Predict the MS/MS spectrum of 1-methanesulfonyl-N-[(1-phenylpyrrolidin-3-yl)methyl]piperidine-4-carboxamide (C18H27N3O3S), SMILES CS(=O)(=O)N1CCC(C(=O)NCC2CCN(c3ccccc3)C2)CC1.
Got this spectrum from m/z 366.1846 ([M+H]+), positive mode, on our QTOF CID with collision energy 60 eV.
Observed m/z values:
strong (>30%): 84.081 106.065 162.059
medium (5-30%): 82.065 108.012 132.081 158.097 160.113
Collision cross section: 179.4
